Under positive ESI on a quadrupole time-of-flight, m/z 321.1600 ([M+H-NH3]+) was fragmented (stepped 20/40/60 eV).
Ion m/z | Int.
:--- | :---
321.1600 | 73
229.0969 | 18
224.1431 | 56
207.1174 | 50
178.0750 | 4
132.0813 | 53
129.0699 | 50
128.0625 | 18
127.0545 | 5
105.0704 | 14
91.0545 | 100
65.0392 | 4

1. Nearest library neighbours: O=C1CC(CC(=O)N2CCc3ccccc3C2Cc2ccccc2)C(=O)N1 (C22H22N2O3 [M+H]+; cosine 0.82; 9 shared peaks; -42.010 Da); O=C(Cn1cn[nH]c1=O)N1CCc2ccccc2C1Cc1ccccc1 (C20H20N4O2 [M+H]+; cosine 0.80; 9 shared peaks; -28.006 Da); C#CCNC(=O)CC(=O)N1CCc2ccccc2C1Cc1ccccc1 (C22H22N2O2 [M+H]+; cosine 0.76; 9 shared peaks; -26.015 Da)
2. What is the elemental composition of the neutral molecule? C20H23N3O2
3. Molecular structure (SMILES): NC(=O)NCCC(=O)N1CCc2ccccc2C1Cc1ccccc1
